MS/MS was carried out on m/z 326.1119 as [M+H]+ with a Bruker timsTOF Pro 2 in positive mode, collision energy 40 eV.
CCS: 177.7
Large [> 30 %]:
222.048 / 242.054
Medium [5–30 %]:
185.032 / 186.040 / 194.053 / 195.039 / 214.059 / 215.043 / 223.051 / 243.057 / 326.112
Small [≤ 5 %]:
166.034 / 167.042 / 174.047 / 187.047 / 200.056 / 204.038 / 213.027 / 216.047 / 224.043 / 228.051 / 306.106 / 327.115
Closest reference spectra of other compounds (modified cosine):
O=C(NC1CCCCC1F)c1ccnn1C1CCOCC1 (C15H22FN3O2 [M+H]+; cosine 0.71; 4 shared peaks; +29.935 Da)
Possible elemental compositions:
C11H16N7O3P (-1.8 ppm), C15H14F3N3O2 (+2.5 ppm), C12H18F3N3O2S (-7.9 ppm); 60 CHNOPSFCl formulas within 10 ppm
What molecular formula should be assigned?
C15H14F3N3O2
Present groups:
amide; pyridine; imidazole; trifluoromethyl
Connectivity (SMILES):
O=C(c1ccc2nc(C(F)(F)F)cn2c1)N1CC2(CCCO2)C1
